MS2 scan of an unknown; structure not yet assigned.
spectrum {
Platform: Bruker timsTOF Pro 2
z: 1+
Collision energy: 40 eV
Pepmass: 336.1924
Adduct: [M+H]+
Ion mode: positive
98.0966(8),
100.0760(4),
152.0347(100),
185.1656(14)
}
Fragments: 185.1656 C10H21N2O+, 152.0347 C7H6NO3+, 98.0966 C6H12N+
Formula: C17H25N3O4
Smiles: C1COCCN1CC1CCCN(C(=O)c2c[nH]c(=O)cc2OC)C1
